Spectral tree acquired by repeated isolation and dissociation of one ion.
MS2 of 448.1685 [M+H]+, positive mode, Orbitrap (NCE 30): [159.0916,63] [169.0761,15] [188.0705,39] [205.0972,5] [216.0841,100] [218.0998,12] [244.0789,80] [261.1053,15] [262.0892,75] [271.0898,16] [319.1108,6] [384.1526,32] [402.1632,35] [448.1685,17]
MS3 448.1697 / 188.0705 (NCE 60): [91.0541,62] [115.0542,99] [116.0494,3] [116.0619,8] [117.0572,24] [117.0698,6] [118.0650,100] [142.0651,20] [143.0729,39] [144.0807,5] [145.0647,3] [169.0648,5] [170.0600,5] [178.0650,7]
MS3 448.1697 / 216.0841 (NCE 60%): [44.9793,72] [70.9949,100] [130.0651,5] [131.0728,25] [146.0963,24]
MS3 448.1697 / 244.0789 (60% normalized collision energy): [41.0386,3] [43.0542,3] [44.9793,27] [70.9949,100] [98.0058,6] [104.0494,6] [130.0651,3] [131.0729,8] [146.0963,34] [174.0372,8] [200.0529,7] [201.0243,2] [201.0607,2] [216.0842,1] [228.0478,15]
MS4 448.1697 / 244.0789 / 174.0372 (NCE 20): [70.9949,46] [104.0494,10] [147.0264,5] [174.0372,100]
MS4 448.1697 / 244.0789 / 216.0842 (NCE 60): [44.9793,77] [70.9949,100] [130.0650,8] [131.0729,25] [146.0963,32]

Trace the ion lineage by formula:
C25H26N3O3S+, minus C14H16N2OS gives C11H10NO2+
C25H26N3O3S+, minus C12H12N2O3 gives C13H14NS+
C25H26N3O3S+, minus C11H12N2O2 gives C14H14NOS+, minus C4H6O gives C10H8NS+
C25H26N3O3S+, minus C11H12N2O2 gives C14H14NOS+, minus CO gives C13H14NS+
Q: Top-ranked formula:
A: C25H25N3O3S
Q: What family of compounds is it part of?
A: Carboxylic acids and derivatives
Q: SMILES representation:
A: CC(C)c1ccc(-c2nc(CC(=O)NC(Cc3c[nH]c4ccccc34)C(=O)O)cs2)cc1
